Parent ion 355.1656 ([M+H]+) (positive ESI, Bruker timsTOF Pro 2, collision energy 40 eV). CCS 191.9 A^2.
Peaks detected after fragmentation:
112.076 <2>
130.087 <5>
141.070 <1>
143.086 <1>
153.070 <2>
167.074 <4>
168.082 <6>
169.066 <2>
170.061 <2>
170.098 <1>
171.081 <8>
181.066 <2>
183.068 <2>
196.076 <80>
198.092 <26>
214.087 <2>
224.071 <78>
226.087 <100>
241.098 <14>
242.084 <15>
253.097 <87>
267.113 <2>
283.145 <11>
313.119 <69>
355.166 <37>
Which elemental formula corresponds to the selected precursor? C20H23N2O4+. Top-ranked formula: C20H22N2O4. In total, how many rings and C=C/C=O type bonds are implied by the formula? 11. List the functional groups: carboxylic acid, amide, benzene ring, pyridine. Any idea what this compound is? 3-{1-[5-(2,3-dihydro-1-benzofuran-5-yl)pyridin-3-yl]-N-(propan-2-yl)formamido}propanoic acid. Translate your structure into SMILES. CC(C)N(CCC(=O)O)C(=O)c1cncc(-c2ccc3c(c2)CCO3)c1.
